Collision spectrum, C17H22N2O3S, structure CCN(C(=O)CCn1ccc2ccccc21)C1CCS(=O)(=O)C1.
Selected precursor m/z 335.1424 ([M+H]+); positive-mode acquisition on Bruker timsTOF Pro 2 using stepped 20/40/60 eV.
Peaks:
77.0385 / 0.03 = C6H5+, 84.0806 / 0.02 = C5H10N+, 103.0543 / 0.05, 130.0656 / 1.00 = C9H8N+, 164.0743 / 0.12 = C6H14NO2S+, 172.0763 / 0.31 = C11H10NO+, 218.0856 / 0.05 = C9H16NO3S+, 335.1426 / 0.12 = C17H23N2O3S+
CCS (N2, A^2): 171.9
